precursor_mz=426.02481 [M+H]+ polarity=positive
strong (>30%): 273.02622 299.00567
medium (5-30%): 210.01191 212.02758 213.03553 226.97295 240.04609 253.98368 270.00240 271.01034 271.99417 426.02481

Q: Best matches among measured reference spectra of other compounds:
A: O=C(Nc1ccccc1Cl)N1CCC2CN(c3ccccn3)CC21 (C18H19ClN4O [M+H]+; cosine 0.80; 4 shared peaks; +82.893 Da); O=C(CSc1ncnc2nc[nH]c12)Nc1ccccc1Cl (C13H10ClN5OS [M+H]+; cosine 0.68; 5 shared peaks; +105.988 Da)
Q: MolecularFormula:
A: C19H12ClN5OS2
Q: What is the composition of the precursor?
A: C19H13ClN5OS2+
Q: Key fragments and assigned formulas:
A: 299.00567 C13H7N4OS2+, 273.02622 C12H9N4S2+, 271.01034 C12H7N4S2+
Q: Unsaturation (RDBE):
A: 16
Q: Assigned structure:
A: N#Cc1c(N)nc2sc(C(=O)Nc3ccc(Cl)cc3)c(N)c2c1-c1cccs1
Q: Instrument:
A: Orbitrap ID-X, MSn scans merged into one pseudo-MS2
Q: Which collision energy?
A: stepped or merged NCE 20/30/40/60
